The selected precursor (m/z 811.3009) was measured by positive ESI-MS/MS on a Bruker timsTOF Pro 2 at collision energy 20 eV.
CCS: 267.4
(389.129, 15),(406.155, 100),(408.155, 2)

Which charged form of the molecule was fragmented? [2M+H]+
Empirical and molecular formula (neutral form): C18H23N5O4S
Formula, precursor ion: C36H47N10O8S2+
